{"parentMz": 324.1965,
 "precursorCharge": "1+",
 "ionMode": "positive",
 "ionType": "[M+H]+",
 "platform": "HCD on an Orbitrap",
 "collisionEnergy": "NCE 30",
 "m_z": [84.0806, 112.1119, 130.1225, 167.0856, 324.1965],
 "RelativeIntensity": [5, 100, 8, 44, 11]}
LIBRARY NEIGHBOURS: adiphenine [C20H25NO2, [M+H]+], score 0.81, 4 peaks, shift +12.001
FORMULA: C21H25NO2
FRAGMENTS: 167.0856 C13H11+; 130.1225 C7H16NO+; 112.1119 C7H14N+; 84.0806 C5H10N+
DIAGNOSTIC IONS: 84.0806 = tetrahydropyridinium (piperidine type)
CLASS: Benzenoids > Benzene and substituted derivatives > Diphenylmethanes
SMILES: c1ccc(C(C(=O)OC2CCCN(CC)C2)c2ccccc2)cc1
NAME: piperidolate
